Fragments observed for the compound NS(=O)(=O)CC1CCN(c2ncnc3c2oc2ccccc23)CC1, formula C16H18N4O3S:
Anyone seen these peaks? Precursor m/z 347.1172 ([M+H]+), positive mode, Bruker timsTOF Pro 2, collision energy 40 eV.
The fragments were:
high [over 30%]	347.1178 [C16H19N4O3S+], 238.0983 [C14H12N3O+], 198.0679, 266.1300 [C16H16N3O+]
mid [5 to 30%]	211.0771, 213.0900, 212.0828 [C12H10N3O+], 225.0916, 184.0638
CCS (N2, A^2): 182.6
